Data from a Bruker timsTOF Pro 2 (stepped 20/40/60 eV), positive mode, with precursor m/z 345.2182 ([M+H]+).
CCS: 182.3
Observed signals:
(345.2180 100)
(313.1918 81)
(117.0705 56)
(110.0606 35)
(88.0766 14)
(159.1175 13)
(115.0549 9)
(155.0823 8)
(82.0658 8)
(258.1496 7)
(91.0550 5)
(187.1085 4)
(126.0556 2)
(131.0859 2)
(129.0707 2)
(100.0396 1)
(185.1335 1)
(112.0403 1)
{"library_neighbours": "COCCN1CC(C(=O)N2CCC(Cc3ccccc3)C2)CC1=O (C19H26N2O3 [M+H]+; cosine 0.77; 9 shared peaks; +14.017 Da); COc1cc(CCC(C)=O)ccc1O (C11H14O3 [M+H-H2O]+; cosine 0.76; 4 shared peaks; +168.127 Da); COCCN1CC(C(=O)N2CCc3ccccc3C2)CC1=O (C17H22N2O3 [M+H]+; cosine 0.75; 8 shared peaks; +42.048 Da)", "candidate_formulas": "C18H33O4P (-2.1 ppm), C20H28N2O3 (+2.7 ppm), C20H28F4 (-5.2 ppm), C15H28F4N2O2 (+6.5 ppm), C15H26F2N6O (-7.8 ppm); 27 CHNOPSFCl formulas within 10 ppm", "formula": "C20H28N2O3", "fragments": "313.1918 C19H25N2O2+; 159.1175 C12H15+; 155.0823 C7H11N2O2+; 117.0705 C9H9+; 115.0549 C9H7+; 110.0606 C6H8NO+; 88.0766 C4H10NO+; 82.0658 C5H8N+", "smiles": "C1(C(=O)NCC2(C)CCCc3ccccc32)CC(=O)N(CCOC)C1"}
